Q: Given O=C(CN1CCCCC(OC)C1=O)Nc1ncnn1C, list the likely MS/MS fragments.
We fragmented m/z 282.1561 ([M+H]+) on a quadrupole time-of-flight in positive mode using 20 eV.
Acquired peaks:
#m/z, Abund
98.097, 3
128.108, 14
156.103, 21
184.098, 100
264.146, 3
282.157, 2
CCS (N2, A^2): 162.1
